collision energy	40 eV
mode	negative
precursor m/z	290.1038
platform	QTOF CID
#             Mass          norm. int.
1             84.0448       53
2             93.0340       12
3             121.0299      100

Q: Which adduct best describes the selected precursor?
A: [M-H]-
Q: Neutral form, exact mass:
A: 291.1107
Q: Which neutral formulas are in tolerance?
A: C6H19F2N7S2 (-0.2 ppm), C15H17NO5 (+1.4 ppm), C12H18FNO6 (-2.5 ppm), C10H18ClN5O3 (+4.3 ppm); 27 CHNOPSFCl formulas within 10 ppm
Q: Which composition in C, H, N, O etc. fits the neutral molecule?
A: C15H17NO5
Q: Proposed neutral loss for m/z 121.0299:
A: C8H11NO3
Q: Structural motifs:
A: carboxylic acid, amide, benzene ring
Q: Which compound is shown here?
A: 1-{[2-(2,3-dihydro-1,4-benzodioxin-6-yl)ethyl]carbamoyl}cyclopropane-1-carboxylic acid
Q: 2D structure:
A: O=C(O)C1(C(=O)NCCc2ccc3c(c2)OCCO3)CC1
